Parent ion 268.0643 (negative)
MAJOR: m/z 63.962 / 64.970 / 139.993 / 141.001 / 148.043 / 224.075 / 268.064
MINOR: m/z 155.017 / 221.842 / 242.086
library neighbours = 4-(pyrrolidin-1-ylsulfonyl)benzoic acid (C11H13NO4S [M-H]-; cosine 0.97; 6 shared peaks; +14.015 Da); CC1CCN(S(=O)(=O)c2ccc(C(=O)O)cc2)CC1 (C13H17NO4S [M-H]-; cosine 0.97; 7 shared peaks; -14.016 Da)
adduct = [M-H]-
neutral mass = 269.0722
formula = C12H15NO4S
fragments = 224.075 C11H14NO2S-; 141.001 C6H5O2S-; 63.962 O2S-
smiles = O=C(O)c1ccc(S(=O)(=O)N2CCCCC2)cc1
instrument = Orbitrap ID-X
collision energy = NCE 20/30/60 merged
